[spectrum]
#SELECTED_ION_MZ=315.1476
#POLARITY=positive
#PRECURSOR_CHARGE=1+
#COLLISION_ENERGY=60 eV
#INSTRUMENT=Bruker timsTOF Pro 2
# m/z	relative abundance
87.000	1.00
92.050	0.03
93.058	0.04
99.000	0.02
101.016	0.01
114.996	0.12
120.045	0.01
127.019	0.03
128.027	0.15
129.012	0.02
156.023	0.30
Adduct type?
[M+H]+
Possible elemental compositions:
C12H26O7S (+1.3 ppm), C15H23ClN2O3 (+1.9 ppm), C13H28ClO4P (-3.3 ppm), C8H17F3N8O2 (-7.4 ppm), C16H26O2S2 (+9.2 ppm); 39 CHNOPSFCl formulas within 10 ppm
Suggest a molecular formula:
C15H23ClN2O3
What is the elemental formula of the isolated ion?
C15H24ClN2O3+
Proposed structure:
COc1ncc(CN2CC(C)(CO)C(C)(CO)C2)cc1Cl
